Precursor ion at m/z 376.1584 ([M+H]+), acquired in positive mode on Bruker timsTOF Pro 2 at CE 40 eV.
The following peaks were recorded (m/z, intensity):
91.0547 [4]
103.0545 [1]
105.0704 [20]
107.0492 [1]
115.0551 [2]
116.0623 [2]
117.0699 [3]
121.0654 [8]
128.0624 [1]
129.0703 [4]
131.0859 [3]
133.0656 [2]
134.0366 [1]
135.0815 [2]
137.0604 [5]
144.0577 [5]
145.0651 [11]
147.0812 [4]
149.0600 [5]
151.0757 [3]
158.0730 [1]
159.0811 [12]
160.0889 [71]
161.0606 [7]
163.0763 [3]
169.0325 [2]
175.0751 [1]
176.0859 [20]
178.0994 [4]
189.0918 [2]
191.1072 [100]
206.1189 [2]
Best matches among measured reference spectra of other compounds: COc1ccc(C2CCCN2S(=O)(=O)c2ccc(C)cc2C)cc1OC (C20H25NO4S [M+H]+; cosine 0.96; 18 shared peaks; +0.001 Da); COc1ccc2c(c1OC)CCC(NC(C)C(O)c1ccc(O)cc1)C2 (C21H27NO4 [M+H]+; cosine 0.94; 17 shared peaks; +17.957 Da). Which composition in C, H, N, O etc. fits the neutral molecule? C20H25NO4S. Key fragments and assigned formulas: 191.1072 C12H15O2+; 160.0889 C11H12O+; 105.0704 C8H9+. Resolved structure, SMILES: COc1ccc(C2CCCN2S(=O)(=O)c2cc(C)ccc2C)cc1OC.
